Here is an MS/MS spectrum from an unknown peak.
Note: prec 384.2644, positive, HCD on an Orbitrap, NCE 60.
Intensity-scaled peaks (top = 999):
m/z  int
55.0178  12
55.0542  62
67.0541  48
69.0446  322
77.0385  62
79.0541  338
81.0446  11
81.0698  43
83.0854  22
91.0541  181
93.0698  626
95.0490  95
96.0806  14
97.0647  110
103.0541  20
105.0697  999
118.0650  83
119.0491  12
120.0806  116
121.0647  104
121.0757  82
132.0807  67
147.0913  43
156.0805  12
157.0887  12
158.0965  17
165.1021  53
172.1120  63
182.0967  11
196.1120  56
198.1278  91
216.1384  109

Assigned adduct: [M+H]+. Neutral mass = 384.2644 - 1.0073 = 383.2571 Da.
At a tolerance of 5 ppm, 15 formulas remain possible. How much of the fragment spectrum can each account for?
C23H33N3O2 -0.4 ppm, 100%
C18H34ClN7 +1.8 ppm, 83%
C16H33N9S -2.2 ppm, 83%
C20H34FN3O3 -3.4 ppm, 90%
C16H30FN9O +3.6 ppm, 96%
Consensus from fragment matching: C23H33N3O2 (-0.4 ppm error, RDBE 9).
My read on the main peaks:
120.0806 C8H10N+, loss of C15H24N2O2
105.0697 C8H9+, loss of C15H25N3O2
97.0647 C6H9O+, loss of C17H25N3O
93.0698 C7H9+, loss of C16H25N3O2
91.0541 C7H7+, loss of C16H27N3O2; benzyl/tropylium
79.0541 C6H7+, loss of C17H27N3O2
69.0446 C3H5N2+, loss of C20H29NO2
Structural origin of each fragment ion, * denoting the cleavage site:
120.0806 *Cc1ccccc1CN*
105.0697 *Cc1ccccc1C*
97.0647 *OC1CCCCC1
79.0541 *c1ccccc1*
Note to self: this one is OC1CC(Cn2cccn2)CC1NCc1ccccc1COC1CCCCC1, C23H33N3O2.
The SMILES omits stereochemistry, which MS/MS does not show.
